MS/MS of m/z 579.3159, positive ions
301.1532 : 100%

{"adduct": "[2M+Na]+", "formula": "C15H22N2O3", "fragments": "301.1532 C15H22N2NaO3+", "instrument": "Bruker timsTOF Pro 2", "collision_energy": "20 eV", "ccs": "232.7"}
